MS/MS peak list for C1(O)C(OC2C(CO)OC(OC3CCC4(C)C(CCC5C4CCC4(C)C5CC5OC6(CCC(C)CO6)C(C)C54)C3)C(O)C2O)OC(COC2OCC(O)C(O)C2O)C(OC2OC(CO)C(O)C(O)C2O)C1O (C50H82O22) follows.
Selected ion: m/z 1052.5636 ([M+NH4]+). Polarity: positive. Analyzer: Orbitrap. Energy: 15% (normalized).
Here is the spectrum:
- TALL: 295.103, 325.113, 417.337
- MEDIUM: 145.049, 163.060, 259.081, 399.326, 457.156, 579.391, 711.432
- SHORT: 289.092
